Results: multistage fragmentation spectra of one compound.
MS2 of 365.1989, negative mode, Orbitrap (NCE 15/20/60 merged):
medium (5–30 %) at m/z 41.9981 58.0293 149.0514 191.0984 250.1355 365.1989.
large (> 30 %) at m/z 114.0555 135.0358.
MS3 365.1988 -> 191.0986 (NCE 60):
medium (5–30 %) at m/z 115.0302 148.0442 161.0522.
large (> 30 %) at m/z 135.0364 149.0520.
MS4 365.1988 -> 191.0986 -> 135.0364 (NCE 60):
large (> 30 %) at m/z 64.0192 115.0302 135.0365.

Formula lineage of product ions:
C18H26FN4O3- -(C7H14N2O3)-> C11H12FN2- -(C4H8)-> C7H4FN2-
1. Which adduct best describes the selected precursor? [M-H]-
2. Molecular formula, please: C18H27FN4O3
3. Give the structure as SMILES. N(C(=O)NC(C)(C)CO)c1cc(F)ccc1N1CCCN(C(C)=O)CC1
